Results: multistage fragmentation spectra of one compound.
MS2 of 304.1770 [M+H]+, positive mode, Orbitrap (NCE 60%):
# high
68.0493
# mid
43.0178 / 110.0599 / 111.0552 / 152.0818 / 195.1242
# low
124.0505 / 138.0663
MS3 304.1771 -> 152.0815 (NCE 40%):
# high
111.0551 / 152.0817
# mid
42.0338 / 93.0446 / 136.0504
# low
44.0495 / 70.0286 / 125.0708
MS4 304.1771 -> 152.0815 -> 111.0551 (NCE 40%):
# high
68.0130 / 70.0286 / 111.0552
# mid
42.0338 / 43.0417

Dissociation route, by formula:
C15H22N5O2+ -(C8H12N2O)-> C7H10N3O+ -(C2H3N)-> C5H7N2O+
Q: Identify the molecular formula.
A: C15H21N5O2
Q: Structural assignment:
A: c1(CN2CCN(c3cc(OC)ncn3)CC2)c(C)noc1C
